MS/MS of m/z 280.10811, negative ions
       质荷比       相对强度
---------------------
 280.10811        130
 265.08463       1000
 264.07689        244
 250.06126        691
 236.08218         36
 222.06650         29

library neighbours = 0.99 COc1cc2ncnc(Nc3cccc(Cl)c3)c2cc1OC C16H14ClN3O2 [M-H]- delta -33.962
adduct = [M-H]-
formula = C16H15N3O2
neutral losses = CH3 (a methyl radical) to 265.08463
rdbe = 11
smiles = COc1cc2ncnc(Nc3ccccc3)c2cc1OC
instrument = Orbitrap ID-X
collision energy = 30% (normalized)
